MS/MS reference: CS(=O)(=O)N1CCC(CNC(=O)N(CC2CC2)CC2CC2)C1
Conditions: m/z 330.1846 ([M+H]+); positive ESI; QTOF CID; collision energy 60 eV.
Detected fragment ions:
mz,intensity
70.066,8
79.055,9
80.050,17
82.066,29
83.073,7
84.081,100
96.081,21
98.061,11
108.011,8
115.055,8
162.058,11
178.018,7
Ion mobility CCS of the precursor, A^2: 176.1
